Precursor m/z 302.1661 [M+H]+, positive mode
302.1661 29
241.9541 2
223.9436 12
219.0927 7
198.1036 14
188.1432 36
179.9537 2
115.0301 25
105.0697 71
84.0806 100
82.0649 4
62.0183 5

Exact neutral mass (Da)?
301.1590
State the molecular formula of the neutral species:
C17H20FN3O
Instrument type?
Orbitrap ID-X
CE:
NCE 20
